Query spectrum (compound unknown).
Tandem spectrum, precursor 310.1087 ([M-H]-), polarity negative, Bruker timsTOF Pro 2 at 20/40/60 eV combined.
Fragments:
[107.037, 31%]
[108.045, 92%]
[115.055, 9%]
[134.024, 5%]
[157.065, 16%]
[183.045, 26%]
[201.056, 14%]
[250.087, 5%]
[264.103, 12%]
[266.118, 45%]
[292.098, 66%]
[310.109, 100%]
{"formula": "C18H17NO4", "smiles": "O=C(CC1(C(=O)O)Cc2ccccc2C1)Nc1ccc(O)cc1", "name": "2-{[(4-hydroxyphenyl)carbamoyl]methyl}-2,3-dihydro-1H-indene-2-carboxylic acid"}
